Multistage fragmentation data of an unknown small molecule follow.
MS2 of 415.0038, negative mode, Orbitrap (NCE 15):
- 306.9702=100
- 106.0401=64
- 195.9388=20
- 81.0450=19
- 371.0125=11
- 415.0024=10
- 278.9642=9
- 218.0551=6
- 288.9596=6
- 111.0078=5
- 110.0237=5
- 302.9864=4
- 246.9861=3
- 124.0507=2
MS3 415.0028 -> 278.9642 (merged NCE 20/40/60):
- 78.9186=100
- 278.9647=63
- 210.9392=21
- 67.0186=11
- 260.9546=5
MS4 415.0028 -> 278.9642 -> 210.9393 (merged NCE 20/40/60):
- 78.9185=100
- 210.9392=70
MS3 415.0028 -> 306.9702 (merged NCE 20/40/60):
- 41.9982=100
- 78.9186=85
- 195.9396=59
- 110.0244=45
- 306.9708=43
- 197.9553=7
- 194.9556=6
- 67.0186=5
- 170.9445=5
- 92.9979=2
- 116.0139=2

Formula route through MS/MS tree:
C17H12BrN4O4- -(C5H4N2O)-> C12H8BrN2O3-
adduct	[M-H]-
formula	C17H13BrN4O4
smiles	C(=O)(Oc1ccc(Br)cc1C=NNC(=O)c1cc(C)[nH]n1)c1ccco1
